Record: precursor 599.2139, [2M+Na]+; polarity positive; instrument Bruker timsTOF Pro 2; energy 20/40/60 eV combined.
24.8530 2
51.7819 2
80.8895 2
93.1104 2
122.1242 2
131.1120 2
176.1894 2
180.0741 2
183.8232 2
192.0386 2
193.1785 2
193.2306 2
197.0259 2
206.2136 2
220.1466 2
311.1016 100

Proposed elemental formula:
C15H16N2O4
Degrees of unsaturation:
9
